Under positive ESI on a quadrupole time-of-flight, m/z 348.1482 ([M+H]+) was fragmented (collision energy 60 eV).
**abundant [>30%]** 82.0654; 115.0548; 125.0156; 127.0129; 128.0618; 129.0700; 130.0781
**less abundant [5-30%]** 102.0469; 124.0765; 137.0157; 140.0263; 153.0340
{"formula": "C18H22ClN3O2", "smiles": "Cc1noc(C)c1CCNC(=O)NCC1(c2cccc(Cl)c2)CC1"}
